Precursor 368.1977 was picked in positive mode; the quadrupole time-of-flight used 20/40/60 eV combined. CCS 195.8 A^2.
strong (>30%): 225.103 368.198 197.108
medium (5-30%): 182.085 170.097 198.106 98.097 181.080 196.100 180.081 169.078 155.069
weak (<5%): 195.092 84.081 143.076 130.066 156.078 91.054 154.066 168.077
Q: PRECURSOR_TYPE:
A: [M+H]+
Q: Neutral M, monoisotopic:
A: 367.1896
Q: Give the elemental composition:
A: C21H25N3O3
Q: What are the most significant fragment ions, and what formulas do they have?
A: 225.103 C14H13N2O+, 197.108 C13H13N2+, 196.100 C13H12N2+, 182.085 C12H10N2+, 98.097 C6H12N+
Q: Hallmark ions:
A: 84.081 = tetrahydropyridinium (piperidine type)
Q: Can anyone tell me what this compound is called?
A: 2-oxo-2-(piperidin-1-yl)ethyl 5-cyclopropyl-1-(2-methylphenyl)-1H-pyrazole-4-carboxylate
Q: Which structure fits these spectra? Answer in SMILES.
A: Cc1ccccc1-n1ncc(C(=O)OCC(=O)N2CCCCC2)c1C1CC1
